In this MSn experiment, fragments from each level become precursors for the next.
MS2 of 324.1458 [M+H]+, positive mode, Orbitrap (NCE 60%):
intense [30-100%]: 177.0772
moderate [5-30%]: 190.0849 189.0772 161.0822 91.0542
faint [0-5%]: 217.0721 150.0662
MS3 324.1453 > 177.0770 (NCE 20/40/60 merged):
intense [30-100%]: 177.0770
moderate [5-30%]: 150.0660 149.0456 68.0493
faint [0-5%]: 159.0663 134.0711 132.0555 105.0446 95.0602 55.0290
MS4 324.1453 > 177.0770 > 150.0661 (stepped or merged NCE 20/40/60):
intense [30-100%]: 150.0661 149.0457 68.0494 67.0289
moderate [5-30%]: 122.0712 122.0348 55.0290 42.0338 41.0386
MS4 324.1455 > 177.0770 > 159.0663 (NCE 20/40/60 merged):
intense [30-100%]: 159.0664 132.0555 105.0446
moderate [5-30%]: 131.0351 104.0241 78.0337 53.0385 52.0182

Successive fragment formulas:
C17H18N5O2+ -(C9H9NO)-> C8H9N4O+ -(CHN)-> C7H8N3O+
C17H18N5O2+ -(C9H9NO)-> C8H9N4O+ -(H2O)-> C8H7N4+
Q: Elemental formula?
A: C17H17N5O2
Q: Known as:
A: N-benzyl-2-(4-oxo-4,6,7,8-tetrahydro-3H-pyrrolo[2,1-f]purin-3-yl)acetamide
Q: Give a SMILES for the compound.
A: c1cccc(CNC(=O)Cn2cnc3nc4n(c3c2=O)CCC4)c1
